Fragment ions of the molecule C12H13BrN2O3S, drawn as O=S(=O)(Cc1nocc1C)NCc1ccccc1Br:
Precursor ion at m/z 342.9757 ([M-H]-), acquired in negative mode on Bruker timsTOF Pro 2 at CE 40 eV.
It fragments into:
Short (≤ 5 %): 120.998, 118.029, 82.030 [C4H4NO-]
Medium (5–30 %): 148.991, 102.036 [C7H4N-]
Tall (> 30 %): 78.918 [Br-]
CCS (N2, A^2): 166.9
